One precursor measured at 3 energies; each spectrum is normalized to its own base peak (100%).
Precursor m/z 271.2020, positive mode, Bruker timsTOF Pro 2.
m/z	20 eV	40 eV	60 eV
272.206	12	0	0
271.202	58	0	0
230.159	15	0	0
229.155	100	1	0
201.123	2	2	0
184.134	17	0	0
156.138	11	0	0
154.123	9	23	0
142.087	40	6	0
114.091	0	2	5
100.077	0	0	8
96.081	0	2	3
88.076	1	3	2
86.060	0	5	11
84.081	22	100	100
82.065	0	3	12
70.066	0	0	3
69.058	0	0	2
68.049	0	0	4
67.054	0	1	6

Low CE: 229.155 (C11H21N2O3+) most intense. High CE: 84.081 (C5H10N+) most intense.
1. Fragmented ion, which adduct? [M+H]+
2. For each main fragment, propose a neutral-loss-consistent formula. 229.155 C11H21N2O3+; 184.134 C10H18NO2+; 156.138 C9H18NO+; 154.123 C9H16NO+; 142.087 C7H12NO2+; 86.060 C4H8NO+; 84.081 C5H10N+; 82.065 C5H8N+
3. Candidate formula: C14H26N2O3
4. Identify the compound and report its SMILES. CC(C)OCC(=O)N1CCC(N2CCOCC2)C1C
5. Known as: 1-[(2R,3R)-2-methyl-3-(morpholin-4-yl)pyrrolidin-1-yl]-2-(propan-2-yloxy)ethan-1-one
